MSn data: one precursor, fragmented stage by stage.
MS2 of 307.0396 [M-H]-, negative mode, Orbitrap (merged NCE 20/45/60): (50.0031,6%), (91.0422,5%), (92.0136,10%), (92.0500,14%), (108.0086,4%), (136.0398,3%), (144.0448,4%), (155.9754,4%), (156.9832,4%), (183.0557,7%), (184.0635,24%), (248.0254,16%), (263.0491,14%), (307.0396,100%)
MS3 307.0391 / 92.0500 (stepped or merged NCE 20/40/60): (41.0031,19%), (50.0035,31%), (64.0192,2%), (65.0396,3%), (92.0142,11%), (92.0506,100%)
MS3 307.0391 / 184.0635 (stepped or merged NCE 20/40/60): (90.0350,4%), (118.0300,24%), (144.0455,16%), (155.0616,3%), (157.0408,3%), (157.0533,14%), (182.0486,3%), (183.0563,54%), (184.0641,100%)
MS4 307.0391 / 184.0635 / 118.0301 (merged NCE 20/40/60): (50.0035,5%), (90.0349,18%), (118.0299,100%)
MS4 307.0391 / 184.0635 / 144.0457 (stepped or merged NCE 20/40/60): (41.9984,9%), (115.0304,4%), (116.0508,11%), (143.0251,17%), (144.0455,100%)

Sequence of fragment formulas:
C13H11N2O5S-, minus C7H5NO5S gives C6H6N-
What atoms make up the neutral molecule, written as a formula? C13H12N2O5S
Annotation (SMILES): COc1ccc(S(=O)(=O)Nc2ccc(C(=O)O)cc2)cn1
